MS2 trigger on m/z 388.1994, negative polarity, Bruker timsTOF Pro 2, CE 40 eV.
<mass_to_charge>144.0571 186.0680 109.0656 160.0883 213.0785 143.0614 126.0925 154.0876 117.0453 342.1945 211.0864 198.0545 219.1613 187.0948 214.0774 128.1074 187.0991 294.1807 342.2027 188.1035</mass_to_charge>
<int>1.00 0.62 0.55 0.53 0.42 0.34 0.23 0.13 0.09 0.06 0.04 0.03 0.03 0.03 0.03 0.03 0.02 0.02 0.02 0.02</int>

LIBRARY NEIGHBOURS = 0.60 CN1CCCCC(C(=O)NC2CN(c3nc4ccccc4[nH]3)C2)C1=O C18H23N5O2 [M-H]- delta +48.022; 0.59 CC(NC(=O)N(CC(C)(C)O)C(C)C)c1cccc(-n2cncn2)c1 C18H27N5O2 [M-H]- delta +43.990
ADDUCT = [M+HCOO]-
FORMULA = C18H25N5O2
SMILES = N(C(=O)NC(C)c1cccc(-n2cncn2)c1)C1CCCCC1CO
